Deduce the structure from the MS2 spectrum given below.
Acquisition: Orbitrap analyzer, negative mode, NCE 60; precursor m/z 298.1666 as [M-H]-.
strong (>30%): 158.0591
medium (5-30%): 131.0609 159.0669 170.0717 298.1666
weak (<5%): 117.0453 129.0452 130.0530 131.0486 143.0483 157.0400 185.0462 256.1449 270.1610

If [M-H]- is correct, the neutral compound is 298.1666 + 1.0073 = 299.1739 Da.
Considering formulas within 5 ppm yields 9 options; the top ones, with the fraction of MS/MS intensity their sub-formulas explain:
C12H26FNO6 -1.8 ppm, 2%
C11H21F4N5 +1.9 ppm, 65%
C16H21N5O -2.5 ppm, 99%
C8H23ClFN9 -3.4 ppm, 5%
Top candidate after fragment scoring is C16H21N5O at -2.5 ppm with RDBE 9.
Product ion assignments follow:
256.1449 C15H18N3O-, loss of CH2N2
185.0462 C9H5N4O-, loss of C7H15N
159.0669 C8H7N4-, loss of C8H13NO
158.0591 C8H6N4-, loss of C8H14NO
129.0452 C8H5N2-, loss of C8H15N3O
Substructures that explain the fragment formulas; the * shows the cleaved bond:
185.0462 *C(=O)Nc1ccc(-c2ncn[nH]2)cc1
159.0669 *Nc1ccc(-c2ncn[nH]2)cc1
158.0591 *Nc1ccc(-c2ncn[nH]2)cc1
The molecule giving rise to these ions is O=C(CCC1CCNCC1)Nc1ccc(-c2ncn[nH]2)cc1 (C16H21N5O).
